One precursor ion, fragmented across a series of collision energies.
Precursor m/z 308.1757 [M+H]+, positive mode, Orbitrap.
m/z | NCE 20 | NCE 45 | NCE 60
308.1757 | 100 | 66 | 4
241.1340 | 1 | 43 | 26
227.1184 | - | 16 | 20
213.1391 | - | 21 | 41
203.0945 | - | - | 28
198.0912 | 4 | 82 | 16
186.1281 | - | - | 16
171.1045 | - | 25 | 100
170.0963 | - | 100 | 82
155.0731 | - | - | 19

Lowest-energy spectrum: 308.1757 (C19H22N3O+) on top. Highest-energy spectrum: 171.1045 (C12H13N+) on top.
Formula: C19H21N3O
Smiles: CC(C)c1cc(C(=O)NCCn2cccc2)c2ccccc2n1
